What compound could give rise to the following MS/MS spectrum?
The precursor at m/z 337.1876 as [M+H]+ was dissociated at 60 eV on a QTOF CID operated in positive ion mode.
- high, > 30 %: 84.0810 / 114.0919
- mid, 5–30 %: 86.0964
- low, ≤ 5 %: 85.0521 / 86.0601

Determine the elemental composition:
C16H24N4O4
Propose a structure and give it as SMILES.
CCN1CCOCC1C(=O)N1CC(OCc2nc(C3CC3)no2)C1
